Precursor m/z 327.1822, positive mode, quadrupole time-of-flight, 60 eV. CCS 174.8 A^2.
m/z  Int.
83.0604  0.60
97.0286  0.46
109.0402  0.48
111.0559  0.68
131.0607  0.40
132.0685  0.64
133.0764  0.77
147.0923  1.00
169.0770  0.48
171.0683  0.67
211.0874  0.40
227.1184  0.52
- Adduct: [M+H]+
- what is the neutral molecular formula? C18H22N4O2
- SMILES: CN1CCN(C(=O)C2CCOC2c2nccn2C)c2ccccc21
